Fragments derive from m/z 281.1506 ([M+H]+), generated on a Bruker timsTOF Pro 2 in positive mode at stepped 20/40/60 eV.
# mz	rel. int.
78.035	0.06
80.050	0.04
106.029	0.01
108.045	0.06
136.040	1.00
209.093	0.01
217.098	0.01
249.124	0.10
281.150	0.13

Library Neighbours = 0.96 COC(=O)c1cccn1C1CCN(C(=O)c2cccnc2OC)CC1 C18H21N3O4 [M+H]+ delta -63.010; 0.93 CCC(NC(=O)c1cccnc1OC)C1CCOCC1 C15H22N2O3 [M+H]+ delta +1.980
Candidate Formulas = C14H20N2O4 (+3.6 ppm), C14H21ClN4 (-7.7 ppm), C15H21FN2S (+8.5 ppm), C9H18F2N6O2 (-9.3 ppm); 19 CHNOPSFCl formulas within 10 ppm
Formula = C14H20N2O4
Precursor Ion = C14H21N2O4+
Fragments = 249.124 C13H17N2O3+; 136.040 C7H6NO2+; 108.045 C6H6NO+; 80.050 C5H6N+; 78.035 C5H4N+
Neutral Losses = CH4O (methanol) to 249.124
Smiles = COCC1CC(OC)CN1C(=O)c1cccn(C)c1=O
